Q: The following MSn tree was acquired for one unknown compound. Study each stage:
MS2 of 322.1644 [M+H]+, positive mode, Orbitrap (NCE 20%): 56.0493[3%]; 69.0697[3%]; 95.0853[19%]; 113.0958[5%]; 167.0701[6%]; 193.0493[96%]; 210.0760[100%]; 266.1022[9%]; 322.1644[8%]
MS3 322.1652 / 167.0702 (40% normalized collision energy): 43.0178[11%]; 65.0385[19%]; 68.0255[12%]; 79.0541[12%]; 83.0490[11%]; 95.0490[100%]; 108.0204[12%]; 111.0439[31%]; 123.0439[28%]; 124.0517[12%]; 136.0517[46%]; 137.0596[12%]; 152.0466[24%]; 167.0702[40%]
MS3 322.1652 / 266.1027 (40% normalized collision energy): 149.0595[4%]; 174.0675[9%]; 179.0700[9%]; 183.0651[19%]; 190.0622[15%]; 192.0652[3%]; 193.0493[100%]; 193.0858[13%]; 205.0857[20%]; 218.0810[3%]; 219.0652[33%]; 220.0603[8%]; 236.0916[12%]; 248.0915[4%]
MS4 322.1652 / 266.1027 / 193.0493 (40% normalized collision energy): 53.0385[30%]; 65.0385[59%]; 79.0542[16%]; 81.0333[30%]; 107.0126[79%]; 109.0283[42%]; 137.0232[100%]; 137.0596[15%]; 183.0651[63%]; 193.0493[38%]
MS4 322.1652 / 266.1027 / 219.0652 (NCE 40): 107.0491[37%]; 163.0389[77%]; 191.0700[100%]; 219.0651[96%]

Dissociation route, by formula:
C17H24NO5+, minus C8H13NO2 gives C9H11O3+
C17H24NO5+, minus C4H8 gives C13H16NO5+, minus C3H7NO gives C10H9O4+
C17H24NO5+, minus C4H8 gives C13H16NO5+, minus CH5NO gives C12H11O4+
1. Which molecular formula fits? C17H23NO5
2. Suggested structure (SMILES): COc1cc(C(=O)NC2CCOC(C)(C)C2)cc2c1OCCO2
